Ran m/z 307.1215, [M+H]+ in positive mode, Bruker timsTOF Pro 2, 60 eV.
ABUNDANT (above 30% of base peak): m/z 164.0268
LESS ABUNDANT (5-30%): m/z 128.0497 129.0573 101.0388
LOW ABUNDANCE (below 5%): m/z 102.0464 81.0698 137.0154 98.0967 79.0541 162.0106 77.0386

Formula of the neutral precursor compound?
C16H19ClN2O2
Canonical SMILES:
O=C(Cc1c[nH]c2ccc(Cl)cc12)NC1(CO)CCCC1
